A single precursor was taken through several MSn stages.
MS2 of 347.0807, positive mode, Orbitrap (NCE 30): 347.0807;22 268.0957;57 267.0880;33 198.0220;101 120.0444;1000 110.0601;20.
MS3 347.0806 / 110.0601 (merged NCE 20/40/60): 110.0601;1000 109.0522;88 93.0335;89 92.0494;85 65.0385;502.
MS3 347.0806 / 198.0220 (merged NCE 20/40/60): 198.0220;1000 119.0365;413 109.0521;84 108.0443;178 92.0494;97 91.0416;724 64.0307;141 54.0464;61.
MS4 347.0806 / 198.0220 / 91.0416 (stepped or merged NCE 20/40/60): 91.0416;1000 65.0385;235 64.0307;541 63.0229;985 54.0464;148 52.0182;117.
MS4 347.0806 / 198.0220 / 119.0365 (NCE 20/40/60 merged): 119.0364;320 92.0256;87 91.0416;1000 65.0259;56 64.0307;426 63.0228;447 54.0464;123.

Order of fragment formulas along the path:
C15H15N4O4S+, minus C7H7N3O gives C8H8NO3S+, minus C2H3O3S gives C6H5N+
C15H15N4O4S+, minus C7H7N3O gives C8H8NO3S+, minus CH3O2S gives C7H5NO+
1. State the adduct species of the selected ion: [M+H]+
2. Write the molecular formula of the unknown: C15H14N4O4S
3. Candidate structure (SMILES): Cc1noc2ncc(NC(=O)c3cccc(NS(C)(=O)=O)c3)cc12
